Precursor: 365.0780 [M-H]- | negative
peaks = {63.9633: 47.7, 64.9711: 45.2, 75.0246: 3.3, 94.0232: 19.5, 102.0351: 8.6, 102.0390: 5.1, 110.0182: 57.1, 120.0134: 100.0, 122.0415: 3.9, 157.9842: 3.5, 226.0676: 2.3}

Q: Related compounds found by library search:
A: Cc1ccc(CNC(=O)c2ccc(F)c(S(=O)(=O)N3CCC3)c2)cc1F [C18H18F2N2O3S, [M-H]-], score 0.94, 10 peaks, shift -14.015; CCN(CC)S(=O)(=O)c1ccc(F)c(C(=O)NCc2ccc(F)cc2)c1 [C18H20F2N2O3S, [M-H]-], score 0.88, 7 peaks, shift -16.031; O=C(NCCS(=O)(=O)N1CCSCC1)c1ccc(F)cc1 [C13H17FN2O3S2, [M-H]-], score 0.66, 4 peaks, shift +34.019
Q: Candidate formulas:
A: C17H16F2N2O3S (+0.8 ppm), C13H15N6O5P (+3.1 ppm), C17H16F6S (-6.6 ppm), C14H20F2N2O3S2 (-8.4 ppm), C10H17ClFN8O2P (-8.7 ppm); 150 CHNOPSFCl formulas within 10 ppm
Q: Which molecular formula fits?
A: C17H16F2N2O3S
Q: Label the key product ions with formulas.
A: 122.0415 C7H5FN-; 120.0134 C3H6NO2S-; 102.0351 C7H4N-; 64.9711 HO2S-; 63.9633 O2S-
Q: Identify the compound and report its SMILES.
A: c1(C(=O)NCc2ccc(F)cc2)ccc(F)c(S(=O)(=O)N2CCC2)c1
Q: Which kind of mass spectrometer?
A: Bruker timsTOF Pro 2
Q: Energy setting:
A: 60 eV
Q: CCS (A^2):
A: 184.5
